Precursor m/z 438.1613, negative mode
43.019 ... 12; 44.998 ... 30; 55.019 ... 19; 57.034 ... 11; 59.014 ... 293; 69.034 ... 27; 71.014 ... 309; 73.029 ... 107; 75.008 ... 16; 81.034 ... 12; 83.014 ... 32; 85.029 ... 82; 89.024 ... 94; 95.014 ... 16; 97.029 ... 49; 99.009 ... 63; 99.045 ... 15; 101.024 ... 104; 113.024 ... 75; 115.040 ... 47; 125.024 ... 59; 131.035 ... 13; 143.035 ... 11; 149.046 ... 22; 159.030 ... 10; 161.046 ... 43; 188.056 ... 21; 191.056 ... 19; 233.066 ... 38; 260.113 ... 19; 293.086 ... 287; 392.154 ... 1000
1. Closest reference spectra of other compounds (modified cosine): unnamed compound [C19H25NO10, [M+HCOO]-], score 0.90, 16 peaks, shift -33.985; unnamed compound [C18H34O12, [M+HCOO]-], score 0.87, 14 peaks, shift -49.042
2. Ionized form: [M+HCOO]-
3. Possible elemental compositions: C14H29F2NO7S (-0.5 ppm), C16H27NO10 (-1.0 ppm), C17H23N5O6 (-4.4 ppm); 47 CHNOPSFCl formulas within 5 ppm
4. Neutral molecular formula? C16H27NO10
5. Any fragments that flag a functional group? 113.024 = hexuronic-acid or hexose ring fragment; 59.014 = acetate or sugar cross-ring ion
6. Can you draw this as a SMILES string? CC(C)C(C#N)OC1OC(COC2OCC(O)(CO)C2O)C(O)C(O)C1O
7. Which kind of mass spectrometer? Orbitrap ID-X
8. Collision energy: merged NCE 15/20/60
